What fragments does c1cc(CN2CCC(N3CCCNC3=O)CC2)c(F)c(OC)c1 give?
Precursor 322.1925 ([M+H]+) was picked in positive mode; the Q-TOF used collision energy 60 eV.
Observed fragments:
139.056 999 C8H8FO+
109.045 347 C7H6F+
96.037 147 C6H5F+
83.029 117 C5H4F+
124.032 98
91.054 91 C7H7+
105.034 74
77.038 53 C6H5+
Ion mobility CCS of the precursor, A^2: 173.5
